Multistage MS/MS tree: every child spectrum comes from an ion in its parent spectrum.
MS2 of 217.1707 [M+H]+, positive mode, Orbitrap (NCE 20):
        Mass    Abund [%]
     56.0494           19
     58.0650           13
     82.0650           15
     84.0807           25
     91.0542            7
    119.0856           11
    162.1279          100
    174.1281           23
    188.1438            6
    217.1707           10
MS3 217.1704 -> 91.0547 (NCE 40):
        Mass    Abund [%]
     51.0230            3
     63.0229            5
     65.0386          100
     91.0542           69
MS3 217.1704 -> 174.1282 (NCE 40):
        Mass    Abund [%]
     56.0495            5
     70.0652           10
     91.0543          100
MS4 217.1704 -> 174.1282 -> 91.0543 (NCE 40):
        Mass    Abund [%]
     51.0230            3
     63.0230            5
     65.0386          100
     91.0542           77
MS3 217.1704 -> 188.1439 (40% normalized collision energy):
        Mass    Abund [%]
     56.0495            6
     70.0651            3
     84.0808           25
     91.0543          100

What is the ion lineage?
C14H21N2+ -(C7H14N2)-> C7H7+
C14H21N2+ -(C2H5N)-> C12H16N+ -(C5H9N)-> C7H7+
C14H21N2+ -(CH3N)-> C13H18N+
Formula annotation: C14H20N2. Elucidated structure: c1ccc(C2CC2NC2CCNCC2)cc1. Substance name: GSK-LSD1.
